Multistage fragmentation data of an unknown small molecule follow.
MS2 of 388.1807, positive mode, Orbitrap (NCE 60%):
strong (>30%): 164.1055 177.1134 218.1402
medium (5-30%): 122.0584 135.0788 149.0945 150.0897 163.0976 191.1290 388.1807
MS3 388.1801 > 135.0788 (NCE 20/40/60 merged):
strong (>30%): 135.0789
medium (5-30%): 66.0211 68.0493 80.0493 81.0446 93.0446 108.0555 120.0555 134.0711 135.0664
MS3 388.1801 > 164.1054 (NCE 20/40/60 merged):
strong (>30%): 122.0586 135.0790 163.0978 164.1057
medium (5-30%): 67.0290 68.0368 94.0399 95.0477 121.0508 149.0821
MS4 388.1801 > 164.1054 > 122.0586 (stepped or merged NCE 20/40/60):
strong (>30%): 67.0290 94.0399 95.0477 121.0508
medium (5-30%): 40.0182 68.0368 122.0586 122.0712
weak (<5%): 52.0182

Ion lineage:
C19H26N5O2S+ -(C12H17N2O2S)-> C7H9N3+
C19H26N5O2S+ -(C11H14NO2S)-> C8H12N4+ -(C3H6)-> C5H6N4+
adduct: [M+H]+
formula: C19H25N5O2S
smiles: CC1CN2C=NC(N3CCN(S(=O)(=O)c4ccc(C)c(C)c4)CC3)=CC2=N1
name: 1-(3,4-DIMETHYLBENZENESULFONYL)-4-{2-METHYL-2H,3H-IMIDAZO[1,2-C]PYRIMIDIN-7-YL}PIPERAZINE
